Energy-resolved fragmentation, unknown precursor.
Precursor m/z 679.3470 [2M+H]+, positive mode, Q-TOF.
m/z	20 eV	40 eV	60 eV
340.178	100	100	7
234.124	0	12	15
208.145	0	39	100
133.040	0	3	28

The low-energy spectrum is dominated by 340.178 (C18H22N5O2+), the high-energy spectrum by 208.145 (C11H18N3O+).
Q: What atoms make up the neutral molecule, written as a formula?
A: C18H21N5O2
Q: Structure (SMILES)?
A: CCc1nnc(C23CCCC2CN(C(=O)c2cc(C#N)[nH]c2C)C3)o1
